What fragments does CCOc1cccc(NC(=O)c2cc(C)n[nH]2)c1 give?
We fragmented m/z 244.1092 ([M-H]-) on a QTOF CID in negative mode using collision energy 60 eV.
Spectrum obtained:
m/z 81.0466 [24] 91.0198 [22] 107.0379 [100] 134.0255 [58] 145.0415 [13] 159.0206 [52] 187.0523 [10] 214.0624 [13].
CCS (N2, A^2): 163.4
